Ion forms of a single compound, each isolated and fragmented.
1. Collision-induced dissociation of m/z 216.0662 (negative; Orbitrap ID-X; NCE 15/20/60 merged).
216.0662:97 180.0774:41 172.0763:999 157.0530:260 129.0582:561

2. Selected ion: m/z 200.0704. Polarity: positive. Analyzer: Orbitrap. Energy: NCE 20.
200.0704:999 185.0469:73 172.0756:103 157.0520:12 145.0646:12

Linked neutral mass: 217.0735 from 216.0662 as [M-H]-; 217.0737 from 200.0704 as [M+H-H2O]+
1. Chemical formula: C12H11NO3
2. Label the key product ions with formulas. from the [M-H]- precursor, 172.0763 C11H10NO-, 157.0530 C10H7NO-, 129.0582 C9H7N-
3. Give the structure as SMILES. COc1cccc(-c2c[nH]cc2C(=O)O)c1
